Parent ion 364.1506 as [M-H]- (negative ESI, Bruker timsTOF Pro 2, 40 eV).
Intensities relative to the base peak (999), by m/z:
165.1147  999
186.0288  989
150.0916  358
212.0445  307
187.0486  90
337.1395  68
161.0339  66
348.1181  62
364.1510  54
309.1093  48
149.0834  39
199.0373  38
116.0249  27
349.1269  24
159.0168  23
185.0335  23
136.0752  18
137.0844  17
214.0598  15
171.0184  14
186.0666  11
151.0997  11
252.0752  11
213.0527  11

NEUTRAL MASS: 365.1576
PRECURSOR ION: C16H17F3N7-
FRAGMENTS: 337.1395 C15H16F3N6-; 212.0445 C9H5F3N3-; 187.0486 C8H6F3N2-; 186.0288 C7H3F3N3-; 165.1147 C8H13N4-
NEUTRAL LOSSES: CHN (hydrogen cyanide) to 337.1395
FORMULA: C16H18F3N7
RDBE: 10
GROUPS: aniline nitrogen, nitrile, pyridine, piperidine, trifluoromethyl
SMILES: CN(C)c1n[nH]c(C2CCN(c3nc(C(F)(F)F)ccc3C#N)CC2)n1
